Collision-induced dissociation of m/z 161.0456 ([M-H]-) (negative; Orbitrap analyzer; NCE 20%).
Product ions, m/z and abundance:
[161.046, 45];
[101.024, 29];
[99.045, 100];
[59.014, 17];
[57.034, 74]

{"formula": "C6H10O5", "smiles": "CC(O)(CC(=O)O)CC(=O)O", "name": "Meglutol"}
